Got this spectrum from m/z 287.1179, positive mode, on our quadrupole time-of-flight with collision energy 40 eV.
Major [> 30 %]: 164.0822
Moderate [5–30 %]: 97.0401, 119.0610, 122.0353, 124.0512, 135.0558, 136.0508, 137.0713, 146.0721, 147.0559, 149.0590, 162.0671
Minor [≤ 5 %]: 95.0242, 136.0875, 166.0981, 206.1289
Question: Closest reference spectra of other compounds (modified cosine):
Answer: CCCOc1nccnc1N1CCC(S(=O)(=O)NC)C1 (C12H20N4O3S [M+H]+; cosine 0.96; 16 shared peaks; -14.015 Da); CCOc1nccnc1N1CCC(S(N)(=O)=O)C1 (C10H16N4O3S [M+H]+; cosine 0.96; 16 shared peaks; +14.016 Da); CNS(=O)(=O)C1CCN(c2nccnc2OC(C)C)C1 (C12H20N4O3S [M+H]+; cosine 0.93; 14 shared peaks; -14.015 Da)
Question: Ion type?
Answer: [M+H]+
Question: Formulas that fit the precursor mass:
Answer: C11H16ClFN6 (-1.0 ppm), C9H12F2N8O (+1.4 ppm), C11H18N4O3S (+2.3 ppm), C8H22N4O3S2 (-9.5 ppm), C14H20FO3P (-9.7 ppm); 32 CHNOPSFCl formulas within 10 ppm
Question: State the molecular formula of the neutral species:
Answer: C11H18N4O3S
Question: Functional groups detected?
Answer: sulfonamide, pyrrolidine
Question: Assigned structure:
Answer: CCCOc1nccnc1N1CCC(S(N)(=O)=O)C1
